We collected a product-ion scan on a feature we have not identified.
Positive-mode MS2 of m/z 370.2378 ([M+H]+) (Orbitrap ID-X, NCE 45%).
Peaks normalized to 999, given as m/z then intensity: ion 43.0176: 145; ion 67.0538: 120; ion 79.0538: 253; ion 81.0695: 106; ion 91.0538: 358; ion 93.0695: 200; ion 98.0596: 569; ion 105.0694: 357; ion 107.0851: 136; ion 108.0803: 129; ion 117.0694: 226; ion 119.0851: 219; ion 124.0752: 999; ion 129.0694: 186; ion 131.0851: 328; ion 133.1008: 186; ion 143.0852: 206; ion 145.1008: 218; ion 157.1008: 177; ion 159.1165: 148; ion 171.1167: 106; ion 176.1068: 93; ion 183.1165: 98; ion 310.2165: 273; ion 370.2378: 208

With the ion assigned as [M+H]+, the free molecule has mass 370.2378 - 1.0073 = 369.2305.
Even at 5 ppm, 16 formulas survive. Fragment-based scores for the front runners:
C23H31NO3 +0.4 ppm, 100%
C16H31N7OS -1.5 ppm, 98%
C18H32ClN5O +2.7 ppm, 87%
C17H32N5O2P +3.1 ppm, 98%
C16H28FN7O2 +4.5 ppm, 98%
Chosen: C23H31NO3. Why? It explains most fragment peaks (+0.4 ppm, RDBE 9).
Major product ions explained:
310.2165 C21H28NO+, loss of acetic acid (C2H4O2)
131.0851 C10H11+, loss of C13H21NO3
124.0752 C7H10NO+, loss of C16H22O2
105.0694 C8H9+, loss of C15H23NO3
98.0596 C5H8NO+, loss of C18H24O2
91.0538 C7H7+, loss of C16H25NO3
79.0538 C6H7+, loss of C17H25NO3
Explained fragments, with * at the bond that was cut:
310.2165 *C1(C#C)CCC2C3CCC4=CC(=NO)CCC4C3CCC21CC
124.0752 *CC1=CC(=NO)CCC1*
Annotated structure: Norgestimate (C23H31NO3), C#CC1(OC(C)=O)CCC2C3CCC4=CC(=NO)CCC4C3CCC21CC
Chemical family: Steroid esters
